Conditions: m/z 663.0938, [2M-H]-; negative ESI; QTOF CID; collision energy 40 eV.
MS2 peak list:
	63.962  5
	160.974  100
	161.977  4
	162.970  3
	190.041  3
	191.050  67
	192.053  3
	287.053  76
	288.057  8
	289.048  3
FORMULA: C12H16N2O5S2
GROUPS: carboxylic acid, amide, sulfonamide, pyrrolidine, thiophene
NAME: 2-(5-{[2-oxo-2-(pyrrolidin-1-yl)ethyl]sulfamoyl}thiophen-2-yl)acetic acid
SMILES: O=C(O)Cc1ccc(S(=O)(=O)NCC(=O)N2CCCC2)s1
